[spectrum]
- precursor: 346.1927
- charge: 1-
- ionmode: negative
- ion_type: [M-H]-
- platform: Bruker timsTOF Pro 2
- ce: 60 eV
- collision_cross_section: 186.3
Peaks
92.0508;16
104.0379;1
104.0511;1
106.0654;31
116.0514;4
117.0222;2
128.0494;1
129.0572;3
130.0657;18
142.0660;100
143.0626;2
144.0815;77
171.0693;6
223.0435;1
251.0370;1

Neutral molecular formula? C22H25N3O
Please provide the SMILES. Cc1cccc2c(CC(=O)NC3CCCN(c4ccccc4)C3)c[nH]c12
Name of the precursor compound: 2-(7-methyl-1H-indol-3-yl)-N-(1-phenylpiperidin-3-yl)acetamide
